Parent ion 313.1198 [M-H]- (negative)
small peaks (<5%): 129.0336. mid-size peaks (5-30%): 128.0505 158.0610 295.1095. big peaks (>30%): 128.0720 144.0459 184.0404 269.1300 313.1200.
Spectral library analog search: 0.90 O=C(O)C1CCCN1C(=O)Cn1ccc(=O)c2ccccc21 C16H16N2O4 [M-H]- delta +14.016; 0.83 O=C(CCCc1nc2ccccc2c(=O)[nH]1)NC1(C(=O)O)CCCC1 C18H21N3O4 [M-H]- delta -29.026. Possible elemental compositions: C17H18N2O4 (+1.3 ppm), C9H22N4O6S (+3.4 ppm), C16H23ClO4 (-4.5 ppm); 48 CHNOPSFCl formulas within 10 ppm. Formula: C17H18N2O4. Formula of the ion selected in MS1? C17H17N2O4-. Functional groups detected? carboxylic acid; amide; benzene ring; pyridine; piperidine. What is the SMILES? O=C(O)C1CCCCN1C(=O)Cn1ccc(=O)c2ccccc21. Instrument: Bruker timsTOF Pro 2. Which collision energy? stepped 20/40/60 eV. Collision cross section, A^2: 175.6.
